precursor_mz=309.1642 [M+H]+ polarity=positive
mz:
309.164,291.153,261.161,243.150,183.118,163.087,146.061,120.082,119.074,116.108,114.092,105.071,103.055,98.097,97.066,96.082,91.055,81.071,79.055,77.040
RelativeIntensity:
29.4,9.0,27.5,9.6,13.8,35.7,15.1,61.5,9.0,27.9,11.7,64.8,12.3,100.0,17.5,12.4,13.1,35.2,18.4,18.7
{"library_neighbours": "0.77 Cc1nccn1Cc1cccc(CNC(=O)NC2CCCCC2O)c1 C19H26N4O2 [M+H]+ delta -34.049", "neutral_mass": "308.1558", "formula": "C16H24N2O2S", "neutral_losses": "CH4S (methanethiol) to 261.161", "rdbe": "6", "smiles": "CSCc1cccc(CNC(=O)NC2CCC(O)CC2)c1", "instrument": "Bruker timsTOF Pro 2", "collision_energy": "stepped 20/40/60 eV"}
